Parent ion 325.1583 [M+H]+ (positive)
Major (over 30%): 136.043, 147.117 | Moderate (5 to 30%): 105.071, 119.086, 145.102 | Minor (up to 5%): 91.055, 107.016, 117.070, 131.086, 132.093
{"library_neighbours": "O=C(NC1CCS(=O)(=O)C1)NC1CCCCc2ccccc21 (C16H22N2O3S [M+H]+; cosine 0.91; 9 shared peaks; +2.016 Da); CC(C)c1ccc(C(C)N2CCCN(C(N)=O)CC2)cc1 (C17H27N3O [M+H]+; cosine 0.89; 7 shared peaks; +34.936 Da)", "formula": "C16H24N2O3S", "precursor_ion": "C16H25N2O3S+", "groups": "sulfone, urea, benzene ring", "smiles": "Cc1cc(C)c(CCNC(=O)N2CCS(=O)(=O)CC2)c(C)c1", "instrument": "Bruker timsTOF Pro 2", "collision_energy": "40 eV", "ccs": "174.7"}
